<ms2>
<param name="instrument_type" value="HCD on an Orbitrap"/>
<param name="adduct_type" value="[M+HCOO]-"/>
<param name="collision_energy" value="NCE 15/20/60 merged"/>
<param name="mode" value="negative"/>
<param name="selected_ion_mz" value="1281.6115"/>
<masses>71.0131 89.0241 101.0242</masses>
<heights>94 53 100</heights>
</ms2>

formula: C59H96O27
fragments: 101.0242 C4H5O3-, 89.0241 C3H5O3-
class: Prenol lipids
name: Cauloside F
smiles: CC1OC(OCC2OC(OCC3OC(OC(=O)C45CCC(C)(C)CC4C4=CCC6C7(C)CCC(OC8OCC(O)C(O)C8OC8OC(CO)C(O)C(O)C8O)C(C)(CO)C7CCC6(C)C4(C)CC5)C(O)C(O)C3O)C(O)C(O)C2O)C(O)C(O)C1O
main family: Ranunculaceae
